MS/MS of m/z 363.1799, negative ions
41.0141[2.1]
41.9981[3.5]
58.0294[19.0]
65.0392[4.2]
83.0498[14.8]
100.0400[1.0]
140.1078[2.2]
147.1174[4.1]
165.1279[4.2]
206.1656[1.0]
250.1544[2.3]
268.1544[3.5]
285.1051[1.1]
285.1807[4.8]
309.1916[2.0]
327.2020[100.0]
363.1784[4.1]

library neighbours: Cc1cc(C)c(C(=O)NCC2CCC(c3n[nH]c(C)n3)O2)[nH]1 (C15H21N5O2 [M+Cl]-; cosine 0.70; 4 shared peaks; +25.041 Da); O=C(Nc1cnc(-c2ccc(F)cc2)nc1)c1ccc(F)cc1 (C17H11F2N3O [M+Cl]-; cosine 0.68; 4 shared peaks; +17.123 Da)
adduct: [M+Cl]-
formula: C15H28N4O4
fragments: 327.2020 C15H27N4O4-, 268.1544 C14H22NO4-, 165.1279 C11H17O-, 83.0498 C5H7O-, 58.0294 C2H4NO-, 41.9981 CNO-
neutral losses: ClH (hydrogen chloride) to 327.2020
diagnostic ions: 41.9981 = cyanate
class: Carboxylic acids and derivatives / Amino acids, peptides, and analogues
name: Peramivir
smiles: CCC(CC)C(NC(C)=O)C1C(N=C(N)N)CC(C(=O)O)C1O
instrument: Orbitrap ID-X
collision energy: merged NCE 15/20/60
